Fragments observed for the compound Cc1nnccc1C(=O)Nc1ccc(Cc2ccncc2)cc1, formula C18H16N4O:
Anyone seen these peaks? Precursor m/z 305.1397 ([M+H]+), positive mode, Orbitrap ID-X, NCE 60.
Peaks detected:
65.0383 359
66.0335 300
92.0491 143 C6H6N+
93.0444 559 C5H5N2+
94.0522 999 C5H6N2+
95.0601 616 C5H7N2+
121.0393 311 C6H5N2O+
169.0885 373 C12H11N+
183.0916 319 C12H11N2+
184.0996 180 C12H12N2+
185.1071 173 C12H13N2+
211.0865 957 C13H11N2O+
